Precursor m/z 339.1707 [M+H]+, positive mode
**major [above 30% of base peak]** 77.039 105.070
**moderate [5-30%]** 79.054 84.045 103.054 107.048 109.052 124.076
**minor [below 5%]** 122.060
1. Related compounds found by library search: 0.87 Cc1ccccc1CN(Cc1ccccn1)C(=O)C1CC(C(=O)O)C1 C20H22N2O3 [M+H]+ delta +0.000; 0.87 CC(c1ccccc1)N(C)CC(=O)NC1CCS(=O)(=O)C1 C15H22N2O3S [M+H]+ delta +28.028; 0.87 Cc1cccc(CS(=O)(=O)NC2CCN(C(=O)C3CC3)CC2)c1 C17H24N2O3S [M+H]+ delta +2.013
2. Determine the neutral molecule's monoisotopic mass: 338.1630
3. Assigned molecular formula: C20H22N2O3
4. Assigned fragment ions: 124.076 C7H10NO+; 107.048 C7H7O+; 105.070 C8H9+; 103.054 C8H7+; 84.045 C4H6NO+; 79.054 C6H7+; 77.039 C6H5+
5. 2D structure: C1(C(=O)Nc2ccc(OC(C)c3ccccc3)cc2C)CCC(=O)N1
6. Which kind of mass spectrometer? Bruker timsTOF Pro 2
7. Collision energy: 60 eV
8. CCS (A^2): 191.3
